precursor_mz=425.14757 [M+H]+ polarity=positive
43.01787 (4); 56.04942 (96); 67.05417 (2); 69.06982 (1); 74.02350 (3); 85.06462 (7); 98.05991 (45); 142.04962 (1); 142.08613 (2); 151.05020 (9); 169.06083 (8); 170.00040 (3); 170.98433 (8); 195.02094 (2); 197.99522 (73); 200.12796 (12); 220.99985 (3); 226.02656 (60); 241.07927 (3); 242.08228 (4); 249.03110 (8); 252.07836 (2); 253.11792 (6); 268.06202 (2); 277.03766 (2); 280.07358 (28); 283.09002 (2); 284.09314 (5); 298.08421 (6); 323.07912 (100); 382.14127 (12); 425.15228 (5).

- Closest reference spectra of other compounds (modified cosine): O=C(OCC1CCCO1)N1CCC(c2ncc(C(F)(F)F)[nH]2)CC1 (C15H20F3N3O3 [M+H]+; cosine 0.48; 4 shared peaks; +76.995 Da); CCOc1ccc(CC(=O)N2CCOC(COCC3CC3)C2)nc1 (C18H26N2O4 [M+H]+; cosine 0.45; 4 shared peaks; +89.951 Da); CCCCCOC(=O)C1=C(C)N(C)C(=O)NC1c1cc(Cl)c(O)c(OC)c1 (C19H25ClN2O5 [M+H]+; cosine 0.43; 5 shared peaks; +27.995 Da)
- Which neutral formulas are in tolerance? C20H25ClN2O6 (+0.4 ppm), C19H17FN8O3 (-1.1 ppm), C14H27ClF2N2O8 (-5.0 ppm); 106 CHNOPSFCl formulas within 5 ppm
- Give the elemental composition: C20H25ClN2O6
- Give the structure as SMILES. CCOc1cc(C2NC(=O)N(C)C(C)=C2C(=O)OCC2CCCO2)cc(Cl)c1O
- MS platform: Orbitrap ID-X
- Collision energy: merged NCE 20/30/60
